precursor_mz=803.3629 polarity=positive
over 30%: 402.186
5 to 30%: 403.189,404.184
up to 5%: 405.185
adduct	[2M+H]+
formula	C21H27N3O3S
precursor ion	C42H55N6O6S2+
instrument	Bruker timsTOF Pro 2
collision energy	20 eV
ccs	272.1
